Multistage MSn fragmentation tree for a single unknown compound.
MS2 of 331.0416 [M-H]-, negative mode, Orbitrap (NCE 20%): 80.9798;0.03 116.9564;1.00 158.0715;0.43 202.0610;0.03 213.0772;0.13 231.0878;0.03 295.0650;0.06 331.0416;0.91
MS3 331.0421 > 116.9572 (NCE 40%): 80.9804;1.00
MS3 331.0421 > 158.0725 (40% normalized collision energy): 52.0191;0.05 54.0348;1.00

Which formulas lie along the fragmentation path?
C15H12ClN4OS- -(C11H10N4O)-> C4H2ClS-
C15H12ClN4OS- -(C6H4ClNOS)-> C9H8N3-
FORMULA	C15H13ClN4OS
SMILES	Cn1nc(-c2ccncc2)cc1CNC(=O)c1ccc(Cl)s1
